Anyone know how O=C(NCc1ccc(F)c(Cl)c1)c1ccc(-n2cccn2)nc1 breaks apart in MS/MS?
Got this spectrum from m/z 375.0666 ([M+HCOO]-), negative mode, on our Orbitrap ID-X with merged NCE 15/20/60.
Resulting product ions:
+ (0-5%):
44.9977; 117.0453 [C7H5N2-]
++ (5-30%):
144.0561 [C8H6N3-]
+++ (30-100%):
329.0610 [C16H11ClFN4O-]; 67.0296 [C3H3N2-]
